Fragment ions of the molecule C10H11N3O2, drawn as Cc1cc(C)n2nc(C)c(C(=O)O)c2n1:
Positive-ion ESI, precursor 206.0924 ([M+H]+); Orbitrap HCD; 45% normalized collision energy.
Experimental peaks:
206.0924[100] <C10H12N3O2+>
188.0818[33] <C10H10N3O+>
178.0978[4] <C9H12N3O+>
178.0611[46] <C8H8N3O2+>
164.0455[9]
160.0869[21] <C9H10N3+>
134.0710[6] <C7H8N3+>
133.0759[42]
125.0707[12]
122.0599[11]
107.0602[4]
106.0651[4]
94.0649[8]
93.0445[4]
92.0493[6]
